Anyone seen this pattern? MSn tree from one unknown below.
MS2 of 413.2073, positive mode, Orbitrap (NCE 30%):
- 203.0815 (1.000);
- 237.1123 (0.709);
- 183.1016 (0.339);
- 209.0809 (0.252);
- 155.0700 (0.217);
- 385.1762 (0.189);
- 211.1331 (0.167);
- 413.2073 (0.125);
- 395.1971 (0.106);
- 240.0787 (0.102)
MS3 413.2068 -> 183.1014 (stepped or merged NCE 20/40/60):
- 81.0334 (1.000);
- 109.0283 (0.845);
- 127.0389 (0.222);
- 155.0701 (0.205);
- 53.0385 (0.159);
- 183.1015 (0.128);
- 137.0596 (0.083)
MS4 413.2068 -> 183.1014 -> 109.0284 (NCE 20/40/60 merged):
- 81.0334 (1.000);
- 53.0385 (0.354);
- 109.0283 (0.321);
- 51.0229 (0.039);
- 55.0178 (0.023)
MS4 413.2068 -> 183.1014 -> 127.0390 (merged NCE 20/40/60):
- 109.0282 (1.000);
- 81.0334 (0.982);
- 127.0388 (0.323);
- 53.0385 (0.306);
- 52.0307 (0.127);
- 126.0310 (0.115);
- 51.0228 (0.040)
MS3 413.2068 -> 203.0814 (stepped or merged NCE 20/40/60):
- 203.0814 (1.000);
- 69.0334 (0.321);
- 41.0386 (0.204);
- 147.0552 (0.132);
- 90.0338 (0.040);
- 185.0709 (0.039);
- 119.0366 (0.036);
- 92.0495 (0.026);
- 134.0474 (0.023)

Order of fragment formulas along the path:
C23H29N2O5+ -(C13H14N2O2)-> C10H15O3+ -(C4H8)-> C6H7O3+
C23H29N2O5+ -(C12H18O3)-> C11H11N2O2+
{"adduct": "[M+H]+", "formula": "C23H28N2O5", "smiles": "CCOc1cc(C(=O)Nc2cccc(N3CCCC3=O)c2)cc(OCC)c1OCC"}
